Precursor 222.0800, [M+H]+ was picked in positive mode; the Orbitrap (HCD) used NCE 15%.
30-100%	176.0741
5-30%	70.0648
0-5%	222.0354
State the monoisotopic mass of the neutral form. 221.0722
Which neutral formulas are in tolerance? C7H13FN3O2P (-1.0 ppm), C8H15NO4S (+2.5 ppm), C9H11N5S (-3.6 ppm); 7 CHNOPSFCl formulas within 5 ppm
Formula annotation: C8H15NO4S
Present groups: carboxylic acid; sulfonamide; pyrrolidine
Known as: 1-(propane-1-sulfonyl)pyrrolidine-2-carboxylic acid
Which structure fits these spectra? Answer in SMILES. CCCS(=O)(=O)N1CCCC1C(=O)O
